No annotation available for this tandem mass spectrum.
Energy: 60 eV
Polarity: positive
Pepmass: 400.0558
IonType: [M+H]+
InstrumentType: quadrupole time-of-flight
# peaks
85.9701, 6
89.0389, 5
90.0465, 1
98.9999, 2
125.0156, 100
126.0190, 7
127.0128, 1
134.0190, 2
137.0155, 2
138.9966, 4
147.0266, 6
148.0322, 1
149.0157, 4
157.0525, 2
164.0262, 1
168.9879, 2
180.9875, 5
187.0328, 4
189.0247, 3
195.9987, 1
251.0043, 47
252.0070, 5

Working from [M+H]+: M = 400.0558 - 1.0073 = 399.0485 Da.
Mass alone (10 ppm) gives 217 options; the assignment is C16H18ClN3O3S2, error +1.8 ppm, RDBE 9.
Annotated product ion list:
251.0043 C11H8ClN2OS+, loss of C5H11NO2S
187.0328 C10H7N2S+, loss of C6H12ClNO3S
138.9966 C5H3N2OS+, loss of C11H16ClNO2S
125.0156 C7H6Cl+, loss of C9H13N3O3S2; chlorobenzyl
89.0389 C7H5+, loss of C9H14ClN3O3S2
85.9701 C2NOS+, loss of C14H19ClN2O2S
Observed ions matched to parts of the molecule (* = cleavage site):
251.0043 *C(=O)Nc1ncc(Cc2ccccc2Cl)s1
187.0328 *Nc1ncc(Cc2ccccc2*)s1
138.9966 *Cc1cnc(NC(*)=O)s1
125.0156 *Cc1ccccc1Cl
In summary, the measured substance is CC1CN(C(=O)Nc2ncc(Cc3ccccc3Cl)s2)CCS1(=O)=O, of composition C16H18ClN3O3S2.
